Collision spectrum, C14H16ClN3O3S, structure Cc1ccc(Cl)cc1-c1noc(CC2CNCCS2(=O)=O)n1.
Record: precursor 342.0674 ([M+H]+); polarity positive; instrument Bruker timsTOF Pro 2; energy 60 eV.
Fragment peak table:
	96.045,100
	150.011,34
	132.069,15 (C8H8N2+)
	82.066,12 (C5H8N+)
	123.000,8 (C7H4Cl+)
	125.015,7 (C7H6Cl+)
	140.027,7
	80.050,6
